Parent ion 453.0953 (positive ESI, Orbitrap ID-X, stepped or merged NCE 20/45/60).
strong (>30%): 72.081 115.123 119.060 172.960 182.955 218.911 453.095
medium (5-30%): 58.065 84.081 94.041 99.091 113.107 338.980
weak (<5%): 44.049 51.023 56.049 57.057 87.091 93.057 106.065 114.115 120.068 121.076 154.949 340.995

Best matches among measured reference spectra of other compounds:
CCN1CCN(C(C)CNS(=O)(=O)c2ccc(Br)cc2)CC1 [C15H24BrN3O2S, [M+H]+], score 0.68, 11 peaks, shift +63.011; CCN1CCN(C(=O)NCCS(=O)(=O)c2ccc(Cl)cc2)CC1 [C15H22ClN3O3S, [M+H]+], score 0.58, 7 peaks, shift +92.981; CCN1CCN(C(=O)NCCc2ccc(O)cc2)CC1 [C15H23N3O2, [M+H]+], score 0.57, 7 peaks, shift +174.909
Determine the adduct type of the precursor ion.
[M+H]+
Which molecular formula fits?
C19H25BrN4O2S
Fragmentation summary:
338.980 C13H12BrN2O2S+, 218.911 C6H4BrO2S+, 119.060 C7H7N2+, 115.123 C6H15N2+, 113.107 C6H13N2+, 99.091 C5H11N2+, 72.081 C4H10N+, 58.065 C3H8N+
In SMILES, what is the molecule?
CCN1CCN(C(CNS(=O)(=O)c2ccc(Br)cc2)c2cccnc2)CC1
